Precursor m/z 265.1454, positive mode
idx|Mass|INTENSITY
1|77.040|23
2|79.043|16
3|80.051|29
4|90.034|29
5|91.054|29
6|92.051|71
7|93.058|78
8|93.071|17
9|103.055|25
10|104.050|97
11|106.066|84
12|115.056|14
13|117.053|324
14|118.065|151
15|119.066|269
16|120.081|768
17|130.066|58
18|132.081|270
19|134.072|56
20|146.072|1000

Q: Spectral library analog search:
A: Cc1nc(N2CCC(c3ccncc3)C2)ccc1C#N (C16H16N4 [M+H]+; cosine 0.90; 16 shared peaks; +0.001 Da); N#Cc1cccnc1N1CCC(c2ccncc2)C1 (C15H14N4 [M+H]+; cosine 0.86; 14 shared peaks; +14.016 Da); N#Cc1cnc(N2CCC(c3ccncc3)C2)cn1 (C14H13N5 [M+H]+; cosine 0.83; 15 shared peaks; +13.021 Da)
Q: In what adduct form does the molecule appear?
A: [M+H]+
Q: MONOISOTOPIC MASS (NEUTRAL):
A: 264.1375
Q: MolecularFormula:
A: C16H16N4
Q: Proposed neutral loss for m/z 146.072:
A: C8H9N
Q: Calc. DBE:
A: 11
Q: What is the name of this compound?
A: 4-methyl-2-[3-(pyridin-4-yl)pyrrolidin-1-yl]pyridine-3-carbonitrile
Q: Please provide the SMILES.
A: Cc1ccnc(N2CCC(c3ccncc3)C2)c1C#N
Q: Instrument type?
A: Bruker timsTOF Pro 2
Q: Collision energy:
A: 40 eV
Q: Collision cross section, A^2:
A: 164.2
